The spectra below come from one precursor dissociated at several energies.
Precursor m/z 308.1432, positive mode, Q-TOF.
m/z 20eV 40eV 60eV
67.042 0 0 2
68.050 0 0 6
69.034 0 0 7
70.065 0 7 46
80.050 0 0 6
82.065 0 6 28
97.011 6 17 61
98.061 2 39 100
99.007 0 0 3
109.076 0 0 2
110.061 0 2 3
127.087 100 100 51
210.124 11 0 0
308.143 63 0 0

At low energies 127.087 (C6H11N2O+) dominates the spectrum; 98.061 (C5H8NO+) does so at high energies.
{"adduct": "[M+H]+", "fragments": "210.124 C10H16N3O2+; 127.087 C6H11N2O+; 98.061 C5H8NO+; 97.011 C5H5S+; 82.065 C5H8N+; 70.065 C4H8N+", "formula": "C15H21N3O2S", "smiles": "c1cc(CN(C(=O)CN2CCC(C(N)=O)C2)C2CC2)cs1"}
